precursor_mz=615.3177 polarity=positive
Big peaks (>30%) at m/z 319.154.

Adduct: [2M+Na]+
Formula: C17H20N4O
Instrument: Bruker timsTOF Pro 2
Collision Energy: 60 eV
Ccs: 257.7
